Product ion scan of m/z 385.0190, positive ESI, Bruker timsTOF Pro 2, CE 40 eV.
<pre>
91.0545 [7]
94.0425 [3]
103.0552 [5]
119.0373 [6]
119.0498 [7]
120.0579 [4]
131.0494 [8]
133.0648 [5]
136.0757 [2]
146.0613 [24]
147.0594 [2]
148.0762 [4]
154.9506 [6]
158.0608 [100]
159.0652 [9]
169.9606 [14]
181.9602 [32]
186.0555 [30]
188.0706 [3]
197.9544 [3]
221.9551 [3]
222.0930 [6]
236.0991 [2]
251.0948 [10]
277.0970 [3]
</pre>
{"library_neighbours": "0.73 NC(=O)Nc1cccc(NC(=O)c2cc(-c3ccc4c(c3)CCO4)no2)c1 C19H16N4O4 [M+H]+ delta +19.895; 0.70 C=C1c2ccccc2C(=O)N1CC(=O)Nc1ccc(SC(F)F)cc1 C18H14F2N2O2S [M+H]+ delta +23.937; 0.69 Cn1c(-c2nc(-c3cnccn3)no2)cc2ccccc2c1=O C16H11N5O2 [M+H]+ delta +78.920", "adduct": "[M+H]+", "formula": "C18H13BrN2O3", "fragments": "186.0555 C11H8NO2+, 181.9602 C7H5BrN+, 169.9606 C6H5BrN+, 158.0608 C10H8NO+, 146.0613 C9H8NO+, 119.0498 C8H7O+, 119.0373 C7H5NO+, 91.0545 C7H7+", "smiles": "O=C(Nc1ccccc1Br)c1cc(-c2ccc3c(c2)CCO3)no1", "name": "N-(2-bromophenyl)-3-(2,3-dihydro-1-benzofuran-5-yl)-1,2-oxazole-5-carboxamide"}
